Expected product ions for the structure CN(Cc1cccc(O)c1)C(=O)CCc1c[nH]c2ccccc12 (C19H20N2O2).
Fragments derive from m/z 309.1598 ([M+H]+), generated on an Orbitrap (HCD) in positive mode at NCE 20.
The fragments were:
107.0492	449
130.0652	511
138.0915	999
144.0809	22
172.0759	211
180.1021	29
184.0760	75
236.1073	673
278.1180	87
309.1601	148
